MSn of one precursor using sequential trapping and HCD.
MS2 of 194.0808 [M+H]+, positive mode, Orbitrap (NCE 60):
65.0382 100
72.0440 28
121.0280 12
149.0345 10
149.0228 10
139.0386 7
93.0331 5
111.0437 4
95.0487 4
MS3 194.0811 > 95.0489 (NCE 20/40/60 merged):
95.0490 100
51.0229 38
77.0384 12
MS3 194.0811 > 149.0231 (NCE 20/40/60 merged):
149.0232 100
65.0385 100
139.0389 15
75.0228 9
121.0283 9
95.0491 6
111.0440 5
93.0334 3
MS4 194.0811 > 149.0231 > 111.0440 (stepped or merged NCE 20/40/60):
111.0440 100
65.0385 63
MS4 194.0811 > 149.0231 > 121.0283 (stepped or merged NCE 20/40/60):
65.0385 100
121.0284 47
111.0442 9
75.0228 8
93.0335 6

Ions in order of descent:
C10H12NO3+ -(C4H5NO2)-> C6H7O+
C10H12NO3+ -(C2H7N)-> C8H5O3+ -(CO)-> C7H5O2+
Which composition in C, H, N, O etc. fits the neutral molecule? C10H11NO3
Molecular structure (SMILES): CN(C)C(=O)c1ccc(C(=O)O)cc1
